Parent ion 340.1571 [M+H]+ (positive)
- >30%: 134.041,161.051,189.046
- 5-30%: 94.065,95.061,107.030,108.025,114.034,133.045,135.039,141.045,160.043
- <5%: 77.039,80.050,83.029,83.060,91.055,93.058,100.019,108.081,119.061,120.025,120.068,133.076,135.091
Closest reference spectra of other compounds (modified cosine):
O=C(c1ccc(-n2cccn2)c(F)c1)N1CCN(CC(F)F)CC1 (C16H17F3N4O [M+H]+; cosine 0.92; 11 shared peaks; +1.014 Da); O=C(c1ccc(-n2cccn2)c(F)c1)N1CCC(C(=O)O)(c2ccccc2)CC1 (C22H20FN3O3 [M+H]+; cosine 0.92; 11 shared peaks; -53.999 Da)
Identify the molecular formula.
C18H18FN5O
Inferred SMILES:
c1ccnn1-c1ccc(C(=O)N2CCCC2c2cnn(C)c2)cc1F
Common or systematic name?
4-{1-[3-fluoro-4-(1H-pyrazol-1-yl)benzoyl]pyrrolidin-2-yl}-1-methyl-1H-pyrazole
Instrument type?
Bruker timsTOF Pro 2
CE:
60 eV
CCS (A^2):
170.9
